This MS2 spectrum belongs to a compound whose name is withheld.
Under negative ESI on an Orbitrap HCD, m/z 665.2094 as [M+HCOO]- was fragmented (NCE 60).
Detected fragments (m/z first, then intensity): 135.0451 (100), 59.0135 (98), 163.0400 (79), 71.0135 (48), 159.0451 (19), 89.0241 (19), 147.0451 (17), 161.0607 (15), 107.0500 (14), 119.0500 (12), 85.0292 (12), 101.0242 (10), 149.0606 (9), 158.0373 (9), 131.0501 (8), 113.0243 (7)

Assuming [M+HCOO]-, subtracting the adduct gives 665.2094 - 44.9982 = 620.2112 Da for the neutral.
Considering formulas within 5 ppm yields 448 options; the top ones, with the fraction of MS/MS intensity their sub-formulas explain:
C23H36N6O12S 0.0 ppm, 100%
C31H40O9S2 -0.3 ppm, 100%
C30H36O14 +1.1 ppm, 100%
Candidate C30H36O14 preferred (+1.1 ppm, RDBE 13); candidates such as C31H40O9S2 achieve the same coverage only with more heteroatom kinds.
Fragment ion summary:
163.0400 C9H7O3-, loss of C22H30O13
161.0607 C10H9O2-, loss of C21H28O14
159.0451 C10H7O2-, loss of C21H30O14
147.0451 C9H7O2-, loss of C22H30O14
135.0451 C8H7O2-, loss of C23H30O14
107.0500 C7H7O-, loss of C24H30O15
89.0241 C3H5O3-, loss of C28H32O13
71.0135 C3H3O2-, loss of C28H34O14
59.0135 C2H3O2-, loss of C29H34O14; acetate or sugar cross-ring ion
Matched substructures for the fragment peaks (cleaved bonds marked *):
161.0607 *C(*)OC(=O)C=Cc1ccccc1
159.0451 *C(*)OC(=O)C=Cc1ccccc1
147.0451 *OC(=O)C=Cc1ccccc1
71.0135 *C=CC(=O)O*
These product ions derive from CC1=CC(=O)C2(OC3OC(C)C(O)C(O)C3OC(=O)C=Cc3ccccc3)C=COC(OC3OC(CO)C(O)C(O)C3O)C12, molecular formula C30H36O14.
Superclass/class: Prenol lipids / Terpene glycosides
